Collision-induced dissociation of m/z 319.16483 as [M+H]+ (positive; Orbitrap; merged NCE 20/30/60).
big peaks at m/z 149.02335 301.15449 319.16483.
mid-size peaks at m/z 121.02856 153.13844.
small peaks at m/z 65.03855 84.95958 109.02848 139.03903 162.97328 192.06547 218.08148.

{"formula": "C17H22N2O4", "smiles": "O=C(c1ccc2c(c1)OCO2)N1CCN(CC(O)C2CC2)CC1"}
